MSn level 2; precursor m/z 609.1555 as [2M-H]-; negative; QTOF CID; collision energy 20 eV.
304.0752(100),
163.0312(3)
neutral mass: 305.0812
formula: C14H12FN3O4
rdbe: 10
smiles: O=C(NC1CC(C(=O)O)C1)c1noc(-c2cccc(F)c2)n1
